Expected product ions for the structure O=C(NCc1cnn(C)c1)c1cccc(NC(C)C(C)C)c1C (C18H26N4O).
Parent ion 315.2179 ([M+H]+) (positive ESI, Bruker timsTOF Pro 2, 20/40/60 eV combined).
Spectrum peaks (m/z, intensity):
[315.2172,8], [245.1399,26], [233.1656,9], [204.1387,15], [163.0872,7], [134.0606,26], [120.0809,5], [106.0654,13], [95.0605,100], [83.0604,63], [79.0544,3], [77.0387,2]
